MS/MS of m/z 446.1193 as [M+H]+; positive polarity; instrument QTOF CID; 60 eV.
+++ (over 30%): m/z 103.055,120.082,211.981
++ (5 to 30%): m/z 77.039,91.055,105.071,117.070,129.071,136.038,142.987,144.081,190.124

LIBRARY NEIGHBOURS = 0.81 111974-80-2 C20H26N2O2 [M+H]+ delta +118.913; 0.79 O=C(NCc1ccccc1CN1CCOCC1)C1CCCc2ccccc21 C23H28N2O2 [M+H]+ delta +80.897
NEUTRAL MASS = 445.1106
FORMULA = C19H22F3N3O2S2
PRECURSOR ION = C19H23F3N3O2S2+
DIAGNOSTIC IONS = 91.055 = benzyl/tropylium, 77.039 = phenyl
SMILES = c1ccccc1C(CN1CCOCC1)NC(=O)Cc1sc(SC(F)(F)F)nc1C
